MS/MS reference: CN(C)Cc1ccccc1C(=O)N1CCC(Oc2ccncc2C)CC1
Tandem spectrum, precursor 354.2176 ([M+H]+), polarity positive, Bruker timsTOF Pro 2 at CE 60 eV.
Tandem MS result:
big peaks (>30%) at m/z 119.0497 [C8H7O+], 91.0546 [C7H7+], 162.0917 [C10H12NO+].
mid-size peaks (5-30%) at m/z 146.0607 [C9H8NO+], 118.0416, 200.1069 [C13H14NO+], 118.0654 [C8H8N+], 90.0468 [C7H6+], 110.0603 [C6H8NO+].
small peaks (<5%) at m/z 172.0756 [C11H10NO+], 65.0386 [C5H5+], 144.0813 [C10H10N+].
